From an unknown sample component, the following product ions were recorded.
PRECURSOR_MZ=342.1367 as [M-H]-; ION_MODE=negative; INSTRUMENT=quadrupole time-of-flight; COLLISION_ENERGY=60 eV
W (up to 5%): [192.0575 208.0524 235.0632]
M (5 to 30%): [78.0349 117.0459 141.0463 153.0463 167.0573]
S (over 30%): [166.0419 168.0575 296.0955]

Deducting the [M-H]- adduct from the precursor gives 342.1367 + 1.0073 = 343.1440 Da.
49 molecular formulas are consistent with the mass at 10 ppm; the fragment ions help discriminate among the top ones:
C9H22FN7O4S +0.5 ppm, 85%
C17H18FN5O2 -1.4 ppm, 95%
C20H17N5O +1.9 ppm, 95%
C18H22N3O2P -2.9 ppm, 75%
C17H21N5OS -7.9 ppm, 77%
Rather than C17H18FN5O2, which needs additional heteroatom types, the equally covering C20H17N5O is selected (+1.9 ppm, RDBE 15).
Product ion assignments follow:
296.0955 C18H10N5-, loss of C2H6O
168.0575 C10H6N3-, loss of C10H10N2O
166.0419 C10H4N3-, loss of C10H12N2O
153.0463 C10H5N2-, loss of C10H11N3O
117.0459 C7H5N2-, loss of C13H11N3O
Formula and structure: C20H17N5O; N#Cc1cnc2ccccc2c1NC1CCN(C(=O)c2cccnc2)C1
